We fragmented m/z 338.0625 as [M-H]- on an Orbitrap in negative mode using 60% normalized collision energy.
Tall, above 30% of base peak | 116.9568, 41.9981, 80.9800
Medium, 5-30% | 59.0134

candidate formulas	C13H12F2N5O2P (+0.3 ppm), C16H18ClNO3S (+0.5 ppm), C10H21F3NO2PS2 (-1.7 ppm), C10H19ClN5O2PS (+3.6 ppm), C8H16F3N3O6S (-4.2 ppm); 45 CHNOPSFCl formulas within 5 ppm
formula	C16H18ClNO3S
rdbe	8
groups	amide, alcohol, benzene ring, thiophene, aryl chloride
smiles	O=C(NCC(OCCO)c1ccc(C)cc1)c1ccc(Cl)s1
